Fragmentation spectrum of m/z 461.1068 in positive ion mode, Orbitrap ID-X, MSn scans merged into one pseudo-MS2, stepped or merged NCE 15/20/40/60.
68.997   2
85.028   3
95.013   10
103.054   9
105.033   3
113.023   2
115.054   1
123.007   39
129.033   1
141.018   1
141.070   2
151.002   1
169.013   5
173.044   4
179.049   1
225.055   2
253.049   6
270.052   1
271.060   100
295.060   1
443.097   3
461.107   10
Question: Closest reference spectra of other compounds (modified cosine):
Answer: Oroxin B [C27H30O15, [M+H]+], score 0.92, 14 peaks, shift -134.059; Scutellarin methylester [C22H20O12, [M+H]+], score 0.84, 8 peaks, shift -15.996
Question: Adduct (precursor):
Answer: [M+H]+
Question: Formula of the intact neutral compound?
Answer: C22H20O11
Question: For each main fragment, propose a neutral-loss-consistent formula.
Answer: 271.060 C15H11O5+, 253.049 C15H9O4+, 169.013 C7H5O5+, 123.007 C6H3O3+, 95.013 C5H3O2+
Question: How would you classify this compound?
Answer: Phenylpropanoids and polyketides / Flavonoids
Question: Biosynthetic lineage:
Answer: Shikimates and Phenylpropanoids; Flavonoids
Question: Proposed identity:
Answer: Baicalin methyl ester
Question: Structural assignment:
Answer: COC(=O)C1OC(Oc2cc3oc(-c4ccccc4)cc(=O)c3c(O)c2O)C(O)C(O)C1O
Question: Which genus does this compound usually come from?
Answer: Scutellaria
